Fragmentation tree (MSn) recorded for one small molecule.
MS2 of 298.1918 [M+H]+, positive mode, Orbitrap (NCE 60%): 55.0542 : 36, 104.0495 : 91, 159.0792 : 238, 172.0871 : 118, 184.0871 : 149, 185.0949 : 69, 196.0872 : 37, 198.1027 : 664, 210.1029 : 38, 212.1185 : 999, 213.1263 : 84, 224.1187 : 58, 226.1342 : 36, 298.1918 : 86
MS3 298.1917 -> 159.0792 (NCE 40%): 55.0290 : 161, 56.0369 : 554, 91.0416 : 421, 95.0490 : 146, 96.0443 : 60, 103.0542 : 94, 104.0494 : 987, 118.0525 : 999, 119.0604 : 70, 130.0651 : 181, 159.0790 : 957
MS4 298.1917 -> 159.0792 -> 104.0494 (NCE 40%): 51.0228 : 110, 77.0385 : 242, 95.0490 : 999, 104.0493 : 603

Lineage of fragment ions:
C18H24N3O+ -(C9H15O)-> C9H9N3+
Provide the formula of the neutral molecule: C18H23N3O. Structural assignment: c1ccc(-c2nnc3n2CCCCC3C2CCOCC2)cc1.
